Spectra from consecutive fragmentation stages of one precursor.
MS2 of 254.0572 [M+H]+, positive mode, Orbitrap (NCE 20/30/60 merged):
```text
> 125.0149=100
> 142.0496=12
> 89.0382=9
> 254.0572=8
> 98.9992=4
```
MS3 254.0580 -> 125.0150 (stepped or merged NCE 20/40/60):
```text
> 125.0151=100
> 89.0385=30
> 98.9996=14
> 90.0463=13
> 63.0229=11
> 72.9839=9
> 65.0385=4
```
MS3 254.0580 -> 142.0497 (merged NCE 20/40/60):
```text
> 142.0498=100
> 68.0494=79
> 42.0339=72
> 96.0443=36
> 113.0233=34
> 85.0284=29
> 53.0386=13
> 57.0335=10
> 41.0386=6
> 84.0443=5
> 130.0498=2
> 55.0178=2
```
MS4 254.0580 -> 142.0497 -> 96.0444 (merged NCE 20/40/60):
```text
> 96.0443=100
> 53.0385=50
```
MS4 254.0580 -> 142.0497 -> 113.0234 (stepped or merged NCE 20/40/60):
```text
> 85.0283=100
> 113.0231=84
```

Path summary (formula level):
C12H13ClNO3+ -(C5H7NO3)-> C7H6Cl+
C12H13ClNO3+ -(C6H5Cl)-> C6H8NO3+ -(CH2O2)-> C5H6NO+
C12H13ClNO3+ -(C6H5Cl)-> C6H8NO3+ -(CH3N)-> C5H5O3+
formula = C12H12ClNO3
smiles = O=C(O)C1CC(=O)N(Cc2ccccc2Cl)C1
